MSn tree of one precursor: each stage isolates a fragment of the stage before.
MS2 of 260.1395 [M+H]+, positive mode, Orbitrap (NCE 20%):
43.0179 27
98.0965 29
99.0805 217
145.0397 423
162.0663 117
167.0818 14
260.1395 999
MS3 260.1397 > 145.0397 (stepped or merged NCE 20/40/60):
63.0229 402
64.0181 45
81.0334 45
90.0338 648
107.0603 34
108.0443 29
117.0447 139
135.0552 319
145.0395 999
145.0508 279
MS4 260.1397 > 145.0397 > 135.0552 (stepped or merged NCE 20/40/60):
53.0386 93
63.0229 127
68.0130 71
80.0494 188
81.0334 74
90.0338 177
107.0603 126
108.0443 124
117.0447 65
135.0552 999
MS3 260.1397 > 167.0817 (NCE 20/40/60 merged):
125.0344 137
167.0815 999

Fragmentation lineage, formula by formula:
C14H18N3O2+ -(C6H13NO)-> C8H5N2O+
formula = C14H17N3O2
smiles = CC1OCCC1(C)NC(=O)c1cccc2[nH]ncc12
